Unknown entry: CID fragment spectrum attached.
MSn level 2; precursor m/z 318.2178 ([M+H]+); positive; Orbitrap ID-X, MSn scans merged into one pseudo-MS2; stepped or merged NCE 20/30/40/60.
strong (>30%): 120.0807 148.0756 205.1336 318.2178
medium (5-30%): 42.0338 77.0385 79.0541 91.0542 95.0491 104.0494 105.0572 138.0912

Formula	C18H27N3O2
Smiles	CN(C)c1cccc(C(=O)N2CCCN(C3CCOC3)CC2)c1
